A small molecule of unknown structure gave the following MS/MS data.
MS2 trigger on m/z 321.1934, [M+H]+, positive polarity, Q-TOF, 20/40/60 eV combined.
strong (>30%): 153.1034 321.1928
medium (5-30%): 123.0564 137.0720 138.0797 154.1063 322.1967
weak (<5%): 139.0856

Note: [M+H]+ assumed; M = 321.1934 - 1.0073 = 320.1861 Da.
20 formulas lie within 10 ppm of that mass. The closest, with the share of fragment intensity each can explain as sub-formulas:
C9H24N10OS +1.9 ppm, 88%
C16H24N4O3 +4.0 ppm, 88%
C10H25N8O2P +7.2 ppm, 88%
C11H22F2N8O -7.3 ppm, 88%
C21H24N2O -8.6 ppm, 88%
No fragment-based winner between C16H24N4O3 and C21H24N2O; C16H24N4O3 is assigned (+4.0 ppm, RDBE 7).
Assign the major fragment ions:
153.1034 C8H13N2O+, loss of C8H12N2O2
138.0797 C7H10N2O+, loss of C9H15N2O2
137.0720 C7H9N2O+, loss of C9H16N2O2
123.0564 C6H7N2O+, loss of C10H18N2O2
Annotated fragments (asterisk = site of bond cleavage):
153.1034 *Cc1c(CC)nn(C)c1OC
138.0797 *c1c(CC)nn(C)c1OC
137.0720 *c1c(CC)nn(C)c1OC
Compound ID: 2-[(3-ethyl-5-methoxy-1-methyl-1H-pyrazol-4-yl)methyl]-octahydro-1H-imidazo[1,5-a]azepine-1,3-dione; molecular formula C16H24N4O3; SMILES CCc1nn(C)c(OC)c1CN1C(=O)C2CCCCCN2C1=O
